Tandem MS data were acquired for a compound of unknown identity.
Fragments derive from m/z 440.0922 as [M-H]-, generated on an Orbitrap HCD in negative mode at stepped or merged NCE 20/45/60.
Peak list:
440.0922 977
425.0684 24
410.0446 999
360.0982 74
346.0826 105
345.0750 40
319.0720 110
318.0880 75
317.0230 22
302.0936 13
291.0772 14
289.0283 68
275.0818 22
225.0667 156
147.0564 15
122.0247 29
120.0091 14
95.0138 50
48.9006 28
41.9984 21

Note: [M-H]- assumed; M = 440.0922 + 1.0073 = 441.0995 Da.
Elemental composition C21H19N3O6S (0.0 ppm, RDBE 14), picked from 133 formulas within 5 ppm.
Assign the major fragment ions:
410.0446 C19H12N3O6S-, loss of C2H6
289.0283 C13H9N2O4S-, loss of C8H9NO2
225.0667 C13H9N2O2-, loss of C8H9NO4S
Which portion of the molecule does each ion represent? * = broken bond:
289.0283 *S(=O)(=O)c1ccc2c(c1)C(=O)N(C)c1ncccc1O2
225.0667 *c1ccc2c(c1)C(=O)N(C)c1ncccc1O2
Assigned: N-(2,5-dimethoxyphenyl)-11-methyl-10-oxo-10,11-dihydropyrido[3,2-b][1,4]benzoxazepine-8-sulfonamide / C21H19N3O6S / COc1ccc(OC)c(NS(=O)(=O)c2ccc3c(c2)C(=O)N(C)c2ncccc2O3)c1
